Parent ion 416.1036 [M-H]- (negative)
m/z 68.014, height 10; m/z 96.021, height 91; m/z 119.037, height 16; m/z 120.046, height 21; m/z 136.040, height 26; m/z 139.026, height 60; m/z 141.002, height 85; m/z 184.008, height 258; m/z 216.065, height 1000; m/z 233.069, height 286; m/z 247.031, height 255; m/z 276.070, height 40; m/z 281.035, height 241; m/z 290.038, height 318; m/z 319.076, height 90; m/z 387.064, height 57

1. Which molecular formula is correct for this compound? C18H19N5O5S
2. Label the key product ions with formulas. 281.035 C10H9N4O4S-; 184.008 C7H6NO3S-; 96.021 C3H2N3O-
3. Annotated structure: CCOc1ccc(NS(=O)(=O)c2ccc(C(=O)NCc3n[nH]c(=O)[nH]3)cc2)cc1
4. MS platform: Bruker timsTOF Pro 2
5. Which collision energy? 40 eV
6. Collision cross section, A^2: 190.2
